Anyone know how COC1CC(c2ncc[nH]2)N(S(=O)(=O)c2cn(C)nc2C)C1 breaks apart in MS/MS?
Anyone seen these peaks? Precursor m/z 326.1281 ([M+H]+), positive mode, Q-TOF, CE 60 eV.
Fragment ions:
m/z 82.053 Th / 152 [C4H6N2+]; 95.061 Th / 783 [C5H7N2+]; 107.061 Th / 452 [C6H7N2+]; 111.056 Th / 184; 119.061 Th / 893 [C7H7N2+]; 123.056 Th / 129 [C6H7N2O+]; 143.028 Th / 188 [C5H7N2OS+]; 159.023 Th / 1000
CCS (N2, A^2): 169.7
